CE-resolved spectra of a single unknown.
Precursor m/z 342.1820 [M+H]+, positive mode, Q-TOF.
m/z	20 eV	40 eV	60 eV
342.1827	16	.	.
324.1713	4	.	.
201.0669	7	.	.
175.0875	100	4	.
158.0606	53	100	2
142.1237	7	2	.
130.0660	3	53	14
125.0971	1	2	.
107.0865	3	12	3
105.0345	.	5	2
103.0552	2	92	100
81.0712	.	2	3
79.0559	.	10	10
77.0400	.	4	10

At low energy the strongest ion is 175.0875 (C10H11N2O+), but at high energy 103.0552 (C8H7+) outgrows it.
Fragments: 175.0875 C10H11N2O+, 158.0606 C10H8NO+, 130.0660 C9H8N+, 107.0865 C8H11+, 103.0552 C8H7+, 77.0400 C6H5+
Formula: C19H23N3O3
Smiles: O=C(NCc1coc(-c2ccccc2)n1)NC1C2CCC(C2)C1CO
